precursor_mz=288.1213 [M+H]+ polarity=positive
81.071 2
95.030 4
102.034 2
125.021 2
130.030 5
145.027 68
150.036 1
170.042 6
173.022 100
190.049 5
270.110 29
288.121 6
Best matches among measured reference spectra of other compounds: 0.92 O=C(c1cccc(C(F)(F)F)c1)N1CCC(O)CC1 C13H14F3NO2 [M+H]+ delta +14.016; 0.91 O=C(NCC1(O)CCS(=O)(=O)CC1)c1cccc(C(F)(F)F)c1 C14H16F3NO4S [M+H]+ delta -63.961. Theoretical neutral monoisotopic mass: 287.1133. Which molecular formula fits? C14H16F3NO2. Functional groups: amide, alcohol, benzene ring, trifluoromethyl. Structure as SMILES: O=C(NC1CCCCC1O)c1ccccc1C(F)(F)F. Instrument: Bruker timsTOF Pro 2. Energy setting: stepped 20/40/60 eV. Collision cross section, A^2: 155.6.
